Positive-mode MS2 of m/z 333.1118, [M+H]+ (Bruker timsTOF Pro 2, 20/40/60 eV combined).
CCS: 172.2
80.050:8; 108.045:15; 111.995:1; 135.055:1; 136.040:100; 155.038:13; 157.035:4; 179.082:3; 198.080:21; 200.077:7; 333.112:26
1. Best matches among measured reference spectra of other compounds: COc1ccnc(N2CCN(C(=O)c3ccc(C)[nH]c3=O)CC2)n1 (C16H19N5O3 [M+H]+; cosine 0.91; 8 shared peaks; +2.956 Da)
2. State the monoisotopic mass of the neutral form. 332.1040
3. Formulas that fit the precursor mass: C16H17ClN4O2 (+1.6 ppm), C9H19F3N6S2 (-5.9 ppm), C13H23ClF2O3S (+6.2 ppm), C19H15F3O2 (+6.4 ppm), C10H24N2O6S2 (-9.2 ppm); 81 CHNOPSFCl formulas within 10 ppm
4. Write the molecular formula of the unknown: C16H17ClN4O2
5. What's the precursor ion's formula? C16H18ClN4O2+
6. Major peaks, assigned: 198.080 C9H13ClN3+, 179.082 C9H11N2O2+, 155.038 C7H8ClN2+, 136.040 C7H6NO2+, 108.045 C6H6NO+, 80.050 C5H6N+
7. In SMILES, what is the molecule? c1cc(C(=O)N2CCN(c3ccc(Cl)cn3)CC2)c(=O)[nH]c1C
